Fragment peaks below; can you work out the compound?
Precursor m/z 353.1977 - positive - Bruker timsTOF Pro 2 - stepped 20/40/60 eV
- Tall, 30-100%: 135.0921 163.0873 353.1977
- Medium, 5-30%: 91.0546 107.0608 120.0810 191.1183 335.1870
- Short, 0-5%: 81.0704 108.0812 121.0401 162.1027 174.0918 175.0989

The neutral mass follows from [M+H]+ as 353.1977 - 1.0073 = 352.1904 Da.
Q: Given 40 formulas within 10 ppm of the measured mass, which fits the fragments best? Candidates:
C20H24N4O2 +1.4 ppm, 100%
C17H25FN4O3 -1.8 ppm, 100%
C15H25ClN8 +3.8 ppm, 97%
C13H21FN10O +5.8 ppm, 100%
C17H28N4O2S -8.2 ppm, 97%
Tied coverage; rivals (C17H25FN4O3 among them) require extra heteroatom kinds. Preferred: C20H24N4O2, +1.4 ppm, RDBE 11.
Main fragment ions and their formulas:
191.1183 C11H15N2O+, loss of C9H10N2O
163.0873 C9H11N2O+, loss of C11H14N2O
135.0921 C8H11N2+, loss of C12H14N2O2
107.0608 C6H7N2+, loss of C14H18N2O2
91.0546 C7H7+, loss of C13H18N4O2; benzyl/tropylium
Fragmentation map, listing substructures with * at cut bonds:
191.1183 *NC1CCN(Cc2ccccc2)C1=O
163.0873 *C(=O)Cc1n[nH]c2c1CCCC2
135.0921 *Cc1n[nH]c2c1CCCC2
91.0546 *Cc1ccccc1
Confirmed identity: N-(1-benzyl-2-oxopyrrolidin-3-yl)-2-(4,5,6,7-tetrahydro-1H-indazol-3-yl)acetamide, C20H24N4O2, O=C(Cc1n[nH]c2c1CCCC2)NC1CCN(Cc2ccccc2)C1=O
